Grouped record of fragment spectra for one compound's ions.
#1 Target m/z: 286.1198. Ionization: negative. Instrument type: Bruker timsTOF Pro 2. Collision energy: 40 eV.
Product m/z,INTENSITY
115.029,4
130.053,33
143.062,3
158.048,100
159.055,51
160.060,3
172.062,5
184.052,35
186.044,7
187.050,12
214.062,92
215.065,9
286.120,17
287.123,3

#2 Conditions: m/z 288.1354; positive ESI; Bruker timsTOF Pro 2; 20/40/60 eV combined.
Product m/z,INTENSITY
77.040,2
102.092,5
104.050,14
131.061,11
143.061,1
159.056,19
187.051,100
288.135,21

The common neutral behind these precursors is 287.1271 from 286.1198 as [M-H]-; 287.1281 from 288.1354 as [M+H]+.
formula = C15H17N3O3
fragments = from the [M+H]+ precursor, 187.051 C10H7N2O2+, 159.056 C9H7N2O+, 131.061 C8H7N2+, 102.092 C5H12NO+
smiles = O=C(c1cnc2nc(C)ccc2c1O)N1CC(C)(OC)C1
name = 3-(3-methoxy-3-methylazetidine-1-carbonyl)-7-methyl-1,8-naphthyridin-4-ol
